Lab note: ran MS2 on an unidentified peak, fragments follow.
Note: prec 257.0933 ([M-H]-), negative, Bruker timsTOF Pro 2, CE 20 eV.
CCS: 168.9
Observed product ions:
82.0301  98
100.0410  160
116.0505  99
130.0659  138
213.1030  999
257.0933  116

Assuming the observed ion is [M-H]-, M is 257.0933 + 1.0073 = 258.1006 Da.
Tolerance 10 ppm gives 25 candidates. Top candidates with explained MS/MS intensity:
C14H14N2O3 +0.5 ppm, 100%
C11H15FN2O4 -3.9 ppm, 100%
C8H15N6O2P +4.5 ppm, 100%
C7H11FN8O2 +6.5 ppm, 100%
C7H19N2O6P +9.7 ppm, 93%
Coverage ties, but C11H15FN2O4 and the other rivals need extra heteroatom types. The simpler C14H14N2O3 is right (+0.5 ppm; RDBE 9).
Fragments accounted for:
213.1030 C13H13N2O-, loss of carbon dioxide (CO2)
130.0659 C9H8N-, loss of C5H5NO3
116.0505 C8H6N-, loss of C6H7NO3
100.0410 C4H6NO2-, loss of C10H7NO
82.0301 C4H4NO-, loss of C10H9NO2
Suggested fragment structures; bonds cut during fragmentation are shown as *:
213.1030 *C1CN(C(=O)Cn2ccc3ccccc32)C1
130.0659 *Cn1ccc2ccccc21
116.0505 *n1ccc2ccccc21
100.0410 *N1CC(C(=O)O)C1
Hence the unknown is O=C(O)C1CN(C(=O)Cn2ccc3ccccc32)C1, corresponding to C14H14N2O3.
